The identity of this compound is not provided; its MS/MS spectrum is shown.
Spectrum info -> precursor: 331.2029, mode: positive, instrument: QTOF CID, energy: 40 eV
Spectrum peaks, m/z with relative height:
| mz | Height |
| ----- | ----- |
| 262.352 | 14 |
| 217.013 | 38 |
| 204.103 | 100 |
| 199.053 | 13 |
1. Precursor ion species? [M+H]+
2. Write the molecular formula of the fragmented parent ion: C19H27N2O3+
3. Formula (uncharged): C19H26N2O3
4. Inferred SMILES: COCC(NC(=O)N1Cc2ccc(OC)cc2C2(CC2)C1)C1CC1
